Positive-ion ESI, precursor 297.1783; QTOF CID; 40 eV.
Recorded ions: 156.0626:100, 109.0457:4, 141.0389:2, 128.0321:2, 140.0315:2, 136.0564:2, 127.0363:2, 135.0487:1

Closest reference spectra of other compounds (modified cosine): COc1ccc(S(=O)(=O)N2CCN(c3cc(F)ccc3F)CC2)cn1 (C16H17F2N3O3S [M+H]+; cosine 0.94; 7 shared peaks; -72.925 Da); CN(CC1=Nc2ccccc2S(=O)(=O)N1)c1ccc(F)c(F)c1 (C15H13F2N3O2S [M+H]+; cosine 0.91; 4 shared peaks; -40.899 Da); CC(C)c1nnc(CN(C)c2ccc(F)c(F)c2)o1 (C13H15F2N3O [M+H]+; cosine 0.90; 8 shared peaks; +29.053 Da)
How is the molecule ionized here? [M+H]+
Neutral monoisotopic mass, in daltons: 296.1700
Molecular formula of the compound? C16H22F2N2O
Canonical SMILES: CN(CC(=O)NC1CCCCCC1)c1c(F)cccc1F
